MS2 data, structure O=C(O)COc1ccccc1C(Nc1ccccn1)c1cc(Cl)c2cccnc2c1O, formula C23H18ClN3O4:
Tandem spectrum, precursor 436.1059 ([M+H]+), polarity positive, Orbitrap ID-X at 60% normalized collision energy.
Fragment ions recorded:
267.0450|1.00
266.0372|0.50
192.0214|0.20
208.0164|0.17
218.0009|0.14
95.0604|0.13
248.0710|0.11
268.0527|0.05
107.0492|0.04
236.0113|0.03
